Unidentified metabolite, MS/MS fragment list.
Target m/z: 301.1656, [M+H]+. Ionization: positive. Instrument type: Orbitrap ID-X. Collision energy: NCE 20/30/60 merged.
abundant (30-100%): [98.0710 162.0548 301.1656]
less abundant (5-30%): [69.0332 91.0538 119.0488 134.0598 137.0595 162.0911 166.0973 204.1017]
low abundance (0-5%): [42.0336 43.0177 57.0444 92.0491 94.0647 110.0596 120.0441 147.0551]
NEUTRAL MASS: 300.1586
PRECURSOR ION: C16H21N4O2+
FORMULA: C16H20N4O2
GROUPS: amide, ketone, benzene ring
SMILES: N(C(=O)CC(C)n1nc(C)nc1C)c1cccc(C(C)=O)c1
